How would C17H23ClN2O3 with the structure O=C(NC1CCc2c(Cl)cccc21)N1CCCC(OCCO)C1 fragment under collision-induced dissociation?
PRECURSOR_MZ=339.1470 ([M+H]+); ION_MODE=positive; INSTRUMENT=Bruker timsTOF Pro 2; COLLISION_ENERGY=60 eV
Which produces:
67.0551	3
82.0654	3
84.0812	95
110.0611	2
115.0551	79
116.0628	100
128.0709	4
151.0319	34
CCS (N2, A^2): 179.4
